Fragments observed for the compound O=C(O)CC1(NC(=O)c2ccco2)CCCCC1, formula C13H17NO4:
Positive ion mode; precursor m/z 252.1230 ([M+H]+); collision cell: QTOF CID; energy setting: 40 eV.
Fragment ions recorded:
67.055 (4)(C5H7+) 69.034 (3)(C4H5O+) 77.040 (2)(C6H5+) 79.055 (14)(C6H7+) 81.070 (31)(C6H9+) 95.013 (100)(C5H3O2+) 95.086 (24)(C7H11+) 105.070 (4)(C8H9+) 112.040 (44)(C5H6NO2+) 123.081 (11)(C8H11O+)
CCS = 152.6
